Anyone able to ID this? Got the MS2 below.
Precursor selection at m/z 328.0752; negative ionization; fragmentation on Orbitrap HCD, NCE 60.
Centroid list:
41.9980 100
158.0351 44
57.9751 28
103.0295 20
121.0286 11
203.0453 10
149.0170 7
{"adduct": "[M-H]-", "neutral_mass": "329.0834", "fragments": "121.0286 C7H5O2-; 57.9751 CNS-; 41.9980 CNO-", "diagnostic_ions": "41.9980 = cyanate", "formula": "C16H15N3O3S", "smiles": "n1cccc(CNC(=S)NC(=O)c2cccc(C(=O)OC)c2)c1"}
